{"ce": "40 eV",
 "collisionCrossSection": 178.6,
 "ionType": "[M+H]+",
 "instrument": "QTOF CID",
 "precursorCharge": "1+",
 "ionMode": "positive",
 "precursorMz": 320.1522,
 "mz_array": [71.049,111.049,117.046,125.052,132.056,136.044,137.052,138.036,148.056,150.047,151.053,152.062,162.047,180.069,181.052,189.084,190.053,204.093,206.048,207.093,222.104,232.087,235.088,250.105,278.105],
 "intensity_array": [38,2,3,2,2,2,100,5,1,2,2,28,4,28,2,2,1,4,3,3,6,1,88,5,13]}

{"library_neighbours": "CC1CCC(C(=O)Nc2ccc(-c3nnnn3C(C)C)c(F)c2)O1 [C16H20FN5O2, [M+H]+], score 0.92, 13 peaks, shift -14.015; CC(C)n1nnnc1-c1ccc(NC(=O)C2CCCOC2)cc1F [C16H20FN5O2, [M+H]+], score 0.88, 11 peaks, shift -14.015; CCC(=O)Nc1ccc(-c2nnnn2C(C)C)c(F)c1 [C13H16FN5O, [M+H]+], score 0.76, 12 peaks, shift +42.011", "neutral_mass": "319.1445", "candidate_formulas": "C16H22N3O2P (-0.1 ppm), C15H18FN5O2 (+1.5 ppm), C18H17N5O (+5.1 ppm), C15H21N5OS (-5.5 ppm), C10H16F3N9 (-9.9 ppm); 35 CHNOPSFCl formulas within 10 ppm", "formula": "C15H18FN5O2", "fragments": "278.105 C12H13FN5O2+; 180.069 C7H7FN5+; 71.049 C4H7O+", "neutral_losses": "C3H6 (propene) to 278.105", "groups": "amide; benzene ring; aryl fluoride", "smiles": "CC(C)n1nnnc1-c1ccc(NC(=O)C2CCCO2)cc1F"}
